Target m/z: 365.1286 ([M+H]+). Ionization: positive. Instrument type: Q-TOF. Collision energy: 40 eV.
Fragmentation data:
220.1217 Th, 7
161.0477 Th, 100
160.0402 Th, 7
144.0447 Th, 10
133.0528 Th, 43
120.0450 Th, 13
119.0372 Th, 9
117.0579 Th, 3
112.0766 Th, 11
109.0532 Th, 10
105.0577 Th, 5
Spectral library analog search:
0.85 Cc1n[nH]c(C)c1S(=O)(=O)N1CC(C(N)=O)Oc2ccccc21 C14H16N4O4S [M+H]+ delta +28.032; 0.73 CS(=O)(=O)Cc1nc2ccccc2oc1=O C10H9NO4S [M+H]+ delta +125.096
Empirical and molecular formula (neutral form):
C16H20N4O4S
Annotated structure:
CCCNC(=O)C1CN(S(=O)(=O)c2cnn(C)c2)c2ccccc2O1
